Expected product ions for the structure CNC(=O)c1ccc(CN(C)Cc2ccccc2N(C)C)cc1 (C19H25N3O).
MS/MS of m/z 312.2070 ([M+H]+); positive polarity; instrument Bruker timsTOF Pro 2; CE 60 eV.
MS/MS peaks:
mzs = [134.097, 132.081, 118.066, 115.055, 106.065, 105.070, 93.070, 91.055, 77.040];
intensities = [68, 3, 100, 3, 2, 3, 3, 67, 3];
